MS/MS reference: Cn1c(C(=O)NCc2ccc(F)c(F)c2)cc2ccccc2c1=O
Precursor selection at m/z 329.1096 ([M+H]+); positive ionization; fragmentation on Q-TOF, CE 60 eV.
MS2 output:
major (30-100%)	127.036
moderate (5-30%)	89.039 / 91.055 / 101.020 / 107.030 / 116.050 / 145.053
CCS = 249.0
